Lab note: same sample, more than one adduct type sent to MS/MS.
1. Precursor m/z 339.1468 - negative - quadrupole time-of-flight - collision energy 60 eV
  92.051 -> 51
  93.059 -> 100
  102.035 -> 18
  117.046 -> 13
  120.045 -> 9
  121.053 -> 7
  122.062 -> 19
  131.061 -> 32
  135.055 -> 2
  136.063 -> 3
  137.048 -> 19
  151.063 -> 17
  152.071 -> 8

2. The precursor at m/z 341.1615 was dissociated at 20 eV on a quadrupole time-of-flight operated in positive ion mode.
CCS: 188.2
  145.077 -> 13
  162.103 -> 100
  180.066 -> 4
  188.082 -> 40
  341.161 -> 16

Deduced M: 340.1541 from 339.1468 as [M-H]-; 340.1542 from 341.1615 as [M+H]+.
Q: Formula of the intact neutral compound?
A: C18H20N4O3
Q: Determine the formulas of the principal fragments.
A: from the [M+H]+ precursor, 188.082 C10H10N3O+; 180.066 C9H10NO3+; 162.103 C9H12N3+; 145.077 C9H9N2+
Q: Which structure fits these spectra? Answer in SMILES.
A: COC(=O)c1c(C)[nH]c(C(=O)NCc2nc3ccccc3n2C)c1C
